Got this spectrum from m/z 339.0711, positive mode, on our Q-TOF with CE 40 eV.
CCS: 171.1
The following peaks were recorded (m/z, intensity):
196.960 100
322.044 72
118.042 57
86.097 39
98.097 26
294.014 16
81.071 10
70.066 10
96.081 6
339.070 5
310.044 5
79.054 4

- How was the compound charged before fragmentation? [M+H]+
- Losses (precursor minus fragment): H3N (ammonia) to 322.044
- Formula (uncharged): C15H19BrN2O2
- Putative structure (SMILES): CC1(C)NCCC1NC(=O)C1COc2ccc(Br)cc21
- Name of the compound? 5-bromo-N-(2,2-dimethylpyrrolidin-3-yl)-2,3-dihydro-1-benzofuran-3-carboxamide
